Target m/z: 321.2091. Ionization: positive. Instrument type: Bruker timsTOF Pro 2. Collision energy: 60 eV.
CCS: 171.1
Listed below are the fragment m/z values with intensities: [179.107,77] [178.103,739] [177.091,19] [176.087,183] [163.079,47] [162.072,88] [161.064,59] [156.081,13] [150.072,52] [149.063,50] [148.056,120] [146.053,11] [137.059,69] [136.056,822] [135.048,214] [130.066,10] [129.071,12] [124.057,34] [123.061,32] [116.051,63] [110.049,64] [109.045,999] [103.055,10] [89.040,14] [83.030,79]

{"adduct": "[M+H]+", "formula": "C17H25FN4O", "smiles": "NC(=O)NC1CCN(Cc2c(F)cccc2N2CCCC2)CC1"}
